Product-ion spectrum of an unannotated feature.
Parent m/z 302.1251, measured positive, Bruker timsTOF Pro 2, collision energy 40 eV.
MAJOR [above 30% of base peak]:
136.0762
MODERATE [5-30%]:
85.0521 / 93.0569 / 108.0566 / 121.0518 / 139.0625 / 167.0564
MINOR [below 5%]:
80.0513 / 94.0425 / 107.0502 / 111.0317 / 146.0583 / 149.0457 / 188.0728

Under [M+H]+, neutral M equals 302.1251 - 1.0073 = 301.1178 Da.
Of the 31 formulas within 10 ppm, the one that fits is C14H15N5O3 (+1.1 ppm, RDBE 10).
Subformula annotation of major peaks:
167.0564 C6H7N4O2+, loss of C8H9NO
139.0625 C5H7N4O+, loss of C9H9NO2
136.0762 C8H10NO+, loss of C6H6N4O2
121.0518 C5H5N4+, loss of C9H11NO3
85.0521 C2H5N4+, loss of C12H11NO3
The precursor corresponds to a C14H15N5O3 species with structure c1cc(N2CC(C(=O)Nc3nnc[nH]3)CC2=O)ccc1OC.
Stereochemistry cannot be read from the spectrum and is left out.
